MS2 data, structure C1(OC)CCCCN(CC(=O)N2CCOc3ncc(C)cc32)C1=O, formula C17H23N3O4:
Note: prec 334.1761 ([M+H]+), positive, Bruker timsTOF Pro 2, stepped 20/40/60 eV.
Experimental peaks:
# major (over 30%)
334.1770 [C17H24N3O4+] 184.0978 [C9H14NO3+] 151.0876 [C8H11N2O+] 128.1080 [C7H14NO+]
# moderate (5 to 30%)
156.1031 [C8H14NO2+] 98.0972 [C6H12N+] 96.0814 [C6H10N+] 92.0501 [C6H6N+]
# minor (up to 5%)
133.0766 [C8H9N2+] 123.0926 [C7H11N2+] 106.0660 [C7H8N+] 82.0653 [C5H8N+] 81.0573 [C5H7N+] 80.0499 [C5H6N+]
